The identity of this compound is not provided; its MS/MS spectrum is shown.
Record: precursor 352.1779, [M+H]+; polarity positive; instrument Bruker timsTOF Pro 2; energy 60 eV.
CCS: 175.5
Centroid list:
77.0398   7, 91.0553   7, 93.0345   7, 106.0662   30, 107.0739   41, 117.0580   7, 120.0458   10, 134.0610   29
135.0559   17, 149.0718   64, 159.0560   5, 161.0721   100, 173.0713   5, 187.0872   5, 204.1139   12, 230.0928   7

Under [M+H]+, neutral M equals 352.1779 - 1.0073 = 351.1706 Da.
Mass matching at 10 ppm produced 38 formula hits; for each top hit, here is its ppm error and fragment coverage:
C19H21N5O2 +3.1 ppm, 100%
C14H22ClN9 +5.6 ppm, 100%
C14H19F2N9 -7.2 ppm, 100%
Fragment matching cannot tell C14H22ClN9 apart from C19H21N5O2; the correct formula is C19H21N5O2 (+3.1 ppm, RDBE 12).
Peak-by-peak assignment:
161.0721 C9H9N2O+, loss of C10H13N3O
149.0718 C8H9N2O+, loss of C11H13N3O
134.0610 C8H8NO+, loss of C11H14N4O
107.0739 C7H9N+, loss of C12H13N4O2
106.0662 C7H8N+, loss of C12H14N4O2
Matched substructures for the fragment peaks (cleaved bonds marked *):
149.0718 *C(=O)NCc1cncc(C)c1
107.0739 *Cc1cncc(C)c1
106.0662 *Cc1cncc(C)c1
The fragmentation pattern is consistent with C(=O)(NCc1cncc(C)c1)N1CCN(c2nc3ccccc3o2)CC1, formula C19H21N5O2.
